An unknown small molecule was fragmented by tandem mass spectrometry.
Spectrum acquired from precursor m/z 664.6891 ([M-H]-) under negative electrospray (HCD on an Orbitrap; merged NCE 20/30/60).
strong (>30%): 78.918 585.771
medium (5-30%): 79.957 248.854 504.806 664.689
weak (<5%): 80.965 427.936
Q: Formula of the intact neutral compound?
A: C19H10Br4O5S
Q: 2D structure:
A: O=S1(=O)OC(c2cc(Br)c(O)c(Br)c2)(c2cc(Br)c(O)c(Br)c2)c2ccccc21
Q: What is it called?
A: Bromophenol blue
